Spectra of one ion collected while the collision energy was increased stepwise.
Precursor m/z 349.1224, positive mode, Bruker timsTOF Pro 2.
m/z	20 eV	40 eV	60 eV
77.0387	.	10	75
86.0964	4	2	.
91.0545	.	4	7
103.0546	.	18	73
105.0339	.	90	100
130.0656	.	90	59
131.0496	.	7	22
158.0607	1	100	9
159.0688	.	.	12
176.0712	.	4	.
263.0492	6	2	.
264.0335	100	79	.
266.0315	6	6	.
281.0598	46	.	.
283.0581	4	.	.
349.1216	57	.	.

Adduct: [M+H]+
Formula: C17H20N2O4S
Smiles: O=C(CS(=O)(=O)Cc1cc(-c2ccccc2)on1)NC1CCCC1
